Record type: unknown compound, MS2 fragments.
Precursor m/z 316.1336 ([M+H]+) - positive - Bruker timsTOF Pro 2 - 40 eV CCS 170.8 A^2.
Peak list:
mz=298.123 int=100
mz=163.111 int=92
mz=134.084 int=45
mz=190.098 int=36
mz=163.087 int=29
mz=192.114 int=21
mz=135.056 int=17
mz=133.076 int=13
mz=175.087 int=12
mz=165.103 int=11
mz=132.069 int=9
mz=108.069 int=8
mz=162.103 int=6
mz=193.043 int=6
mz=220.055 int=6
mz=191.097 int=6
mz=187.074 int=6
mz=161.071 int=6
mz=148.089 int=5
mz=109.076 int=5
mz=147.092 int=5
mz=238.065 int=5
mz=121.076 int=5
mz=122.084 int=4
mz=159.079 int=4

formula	C13H21N3O4S
smiles	CCCS(=O)(=O)N1CCCC(c2nc(C(=O)O)c(C)[nH]2)C1
